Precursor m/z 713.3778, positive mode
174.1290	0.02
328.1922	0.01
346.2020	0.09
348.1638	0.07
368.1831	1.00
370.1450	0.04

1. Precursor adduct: [2M+Na]+
2. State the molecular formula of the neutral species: C20H27NO4
3. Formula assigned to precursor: C40H54N2NaO8+
4. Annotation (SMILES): COCC1(C(=O)O)CCCN(C(=O)CC2CC(c3ccccc3)C2)C1
5. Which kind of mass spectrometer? Bruker timsTOF Pro 2
6. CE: 40 eV
7. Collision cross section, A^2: 254.6
